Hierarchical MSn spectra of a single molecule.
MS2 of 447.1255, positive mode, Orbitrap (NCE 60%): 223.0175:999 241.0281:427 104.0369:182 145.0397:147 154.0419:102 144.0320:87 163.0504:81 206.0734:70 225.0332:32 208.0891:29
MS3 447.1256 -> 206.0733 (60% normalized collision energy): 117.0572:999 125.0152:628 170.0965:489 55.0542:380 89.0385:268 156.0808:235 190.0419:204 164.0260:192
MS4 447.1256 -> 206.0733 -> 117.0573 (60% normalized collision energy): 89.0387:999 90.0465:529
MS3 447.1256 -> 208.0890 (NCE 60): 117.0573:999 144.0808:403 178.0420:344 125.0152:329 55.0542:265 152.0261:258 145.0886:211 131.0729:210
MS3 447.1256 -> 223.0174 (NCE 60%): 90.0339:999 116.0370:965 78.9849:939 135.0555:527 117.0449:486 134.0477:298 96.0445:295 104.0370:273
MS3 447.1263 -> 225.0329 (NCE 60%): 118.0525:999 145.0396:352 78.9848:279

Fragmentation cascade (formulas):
C21H24ClN4O3S+ -(C9H11N3O3S)-> C12H13ClN+ -(C4H6Cl)-> C8H7N+
C21H24ClN4O3S+ -(C9H9N3O3S)-> C12H15ClN+
C21H24ClN4O3S+ -(C12H17ClN2)-> C9H7N2O3S+
C21H24ClN4O3S+ -(C12H15ClN2)-> C9H9N2O3S+
Which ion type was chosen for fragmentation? [M+H]+. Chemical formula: C21H23ClN4O3S. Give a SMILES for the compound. Cc1ccc(Cl)cc1N1CCC(CNC(=O)c2nc(S(C)(=O)=O)n3ccccc23)C1.
